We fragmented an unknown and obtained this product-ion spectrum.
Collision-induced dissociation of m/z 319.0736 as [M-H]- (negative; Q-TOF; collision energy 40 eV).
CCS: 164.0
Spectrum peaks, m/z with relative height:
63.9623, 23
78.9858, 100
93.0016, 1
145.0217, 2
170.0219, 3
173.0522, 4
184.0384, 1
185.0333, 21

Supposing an [M-H]- ion, M works out to 319.0736 + 1.0073 = 320.0809 Da.
Accurate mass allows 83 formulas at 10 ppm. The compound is C13H15F3N2O2S (+0.8 ppm, 6 rings plus double bonds).
Breaking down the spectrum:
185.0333 C8H4F3N2-, loss of C5H10O2S
173.0522 C10H6FN2-, loss of C3H8F2O2S
78.9858 CH3O2S-, loss of C12H11F3N2
63.9623 O2S-, loss of C13H14F3N2
This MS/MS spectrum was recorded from CC(CCS(C)(=O)=O)Nc1ccc(C(F)(F)F)c(C#N)c1, which has the formula C13H15F3N2O2S.
